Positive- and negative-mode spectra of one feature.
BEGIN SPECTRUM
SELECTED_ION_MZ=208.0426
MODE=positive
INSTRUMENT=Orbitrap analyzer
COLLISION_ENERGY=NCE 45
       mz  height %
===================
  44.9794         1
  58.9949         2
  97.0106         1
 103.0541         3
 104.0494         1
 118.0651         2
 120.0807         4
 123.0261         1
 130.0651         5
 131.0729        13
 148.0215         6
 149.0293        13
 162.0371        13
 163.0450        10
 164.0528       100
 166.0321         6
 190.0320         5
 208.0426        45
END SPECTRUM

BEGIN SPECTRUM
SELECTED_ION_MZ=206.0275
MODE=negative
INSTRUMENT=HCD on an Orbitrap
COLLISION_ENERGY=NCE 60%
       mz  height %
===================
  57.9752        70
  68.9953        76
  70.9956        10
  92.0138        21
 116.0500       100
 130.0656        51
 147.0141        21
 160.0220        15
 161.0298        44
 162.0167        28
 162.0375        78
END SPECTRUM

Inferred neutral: 207.0353 from 208.0426 as [M+H]+, 207.0348 from 206.0275 as [M-H]-
Formula	C10H9NO2S
Fragments	from the [M+H]+ precursor, 166.0321 C8H8NOS+, 164.0528 C9H10NS+, 163.0450 C9H9NS+, 162.0371 C9H8NS+, 149.0293 C8H7NS+
Smiles	Cc1ccc2c(C)c(C(=O)O)sc2n1
